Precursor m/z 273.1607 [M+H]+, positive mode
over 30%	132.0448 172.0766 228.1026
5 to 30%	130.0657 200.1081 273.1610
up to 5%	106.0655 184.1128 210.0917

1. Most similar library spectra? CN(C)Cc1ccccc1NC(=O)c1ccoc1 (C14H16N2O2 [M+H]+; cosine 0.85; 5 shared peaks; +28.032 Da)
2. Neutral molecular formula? C16H20N2O2
3. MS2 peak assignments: 228.1026 C14H14NO2+; 200.1081 C13H14NO+; 172.0766 C11H10NO+; 132.0448 C8H6NO+; 130.0657 C9H8N+
4. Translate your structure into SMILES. CCNCc1ccccc1NC(=O)c1ccc(CC)o1
5. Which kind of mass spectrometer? Bruker timsTOF Pro 2
6. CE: 20 eV
